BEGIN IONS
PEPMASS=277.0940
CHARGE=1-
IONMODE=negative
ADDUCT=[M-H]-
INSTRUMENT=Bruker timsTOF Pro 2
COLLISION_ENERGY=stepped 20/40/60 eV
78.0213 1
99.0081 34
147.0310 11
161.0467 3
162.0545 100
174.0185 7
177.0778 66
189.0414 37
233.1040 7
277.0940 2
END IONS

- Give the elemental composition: C12H14N4O4
- Predicted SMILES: C(=O)(O)CCC(=O)Nc1ccc2c(n1)n(C)c(=O)n2C
